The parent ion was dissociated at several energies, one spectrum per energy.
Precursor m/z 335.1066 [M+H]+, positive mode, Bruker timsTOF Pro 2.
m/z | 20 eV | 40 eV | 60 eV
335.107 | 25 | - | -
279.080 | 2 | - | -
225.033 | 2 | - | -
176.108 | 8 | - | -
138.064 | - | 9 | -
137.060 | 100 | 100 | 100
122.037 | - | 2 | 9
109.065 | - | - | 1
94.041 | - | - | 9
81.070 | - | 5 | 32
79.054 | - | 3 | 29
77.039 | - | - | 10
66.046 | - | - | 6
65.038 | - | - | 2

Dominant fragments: 137.060 C8H9O2+, 81.070 C6H9+, 79.054 C6H7+, 77.039 C6H5+
Assigned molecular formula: C16H18N2O4S
Give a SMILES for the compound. CCc1oc(C(=O)N(c2ncc(C(=O)OC)s2)C2CC2)cc1C
